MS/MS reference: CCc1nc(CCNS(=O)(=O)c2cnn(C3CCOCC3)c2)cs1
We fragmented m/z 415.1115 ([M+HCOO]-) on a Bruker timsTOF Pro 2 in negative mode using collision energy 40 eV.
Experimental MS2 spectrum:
70.996:2 77.966:15[NO2S-] 93.047:3[C5H5N2-] 118.992:2 126.039:2[C6H8NS-] 151.088:100[C8H11N2O-] 153.047:3 215.046:6 215.051:13 215.055:2 230.061:68 231.060:3 231.069:2 231.076:2 369.105:17[C15H21N4O3S2-] 369.114:5
CCS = 199.3
